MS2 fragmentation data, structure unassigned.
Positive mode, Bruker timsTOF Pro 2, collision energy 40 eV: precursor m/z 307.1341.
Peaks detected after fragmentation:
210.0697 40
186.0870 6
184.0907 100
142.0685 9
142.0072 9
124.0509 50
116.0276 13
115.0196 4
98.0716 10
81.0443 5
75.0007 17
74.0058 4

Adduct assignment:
[M+H]+
Theoretical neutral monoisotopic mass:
306.1263
Elemental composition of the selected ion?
C13H19N6OS+
Which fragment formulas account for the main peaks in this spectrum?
210.0697 C9H12N3OS+; 184.0907 C8H14N3S+; 124.0509 C5H6N3O+
The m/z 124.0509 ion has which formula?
C5H6N3O+
If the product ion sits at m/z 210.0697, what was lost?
C4H7N3
Which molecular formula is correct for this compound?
C13H18N6OS
Note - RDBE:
8
Can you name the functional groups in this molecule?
urea; pyrazole
Candidate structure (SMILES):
c1(NC(=O)Nc2cnn(C)c2)nnc(CC2CCCC2)s1
Proposed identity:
1-[5-(cyclopentylmethyl)-1,3,4-thiadiazol-2-yl]-3-(1-methyl-1H-pyrazol-4-yl)urea
